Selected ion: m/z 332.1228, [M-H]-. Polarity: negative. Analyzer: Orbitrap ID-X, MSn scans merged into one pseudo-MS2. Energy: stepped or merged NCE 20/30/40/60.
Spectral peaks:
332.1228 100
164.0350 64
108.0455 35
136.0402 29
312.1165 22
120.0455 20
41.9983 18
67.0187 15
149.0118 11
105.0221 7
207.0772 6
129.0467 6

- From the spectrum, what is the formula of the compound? C14H18F3N3O3
- Contained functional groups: amide; tertiary amine; piperazine; furan; trifluoromethyl
- Putative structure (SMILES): CC(NC(=O)c1ccoc1)C(=O)N1CCN(CC(F)(F)F)CC1
